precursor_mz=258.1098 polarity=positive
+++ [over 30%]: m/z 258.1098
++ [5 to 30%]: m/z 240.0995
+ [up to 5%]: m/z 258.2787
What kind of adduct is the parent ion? [M+Na]+. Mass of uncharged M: 235.1208. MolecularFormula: C13H17NO3. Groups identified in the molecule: carboxylic acid, pyridine. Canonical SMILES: CC(C)C1CCc2[nH]c(=O)c(C(=O)O)cc2C1. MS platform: Orbitrap ID-X. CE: 20% (normalized).
